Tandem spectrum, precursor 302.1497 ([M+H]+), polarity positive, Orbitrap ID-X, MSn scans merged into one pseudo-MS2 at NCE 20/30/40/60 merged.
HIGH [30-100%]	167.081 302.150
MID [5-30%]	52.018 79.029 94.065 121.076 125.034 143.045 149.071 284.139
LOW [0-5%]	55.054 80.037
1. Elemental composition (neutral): C16H19N3O3
2. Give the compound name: N-(2,4-DIMETHOXYPHENYL)-5H,6H,7H,8H-IMIDAZO[1,2-A]PYRIDINE-2-CARBOXAMIDE
3. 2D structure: COc1ccc(NC(=O)c2cn3c(n2)CCCC3)c(OC)c1
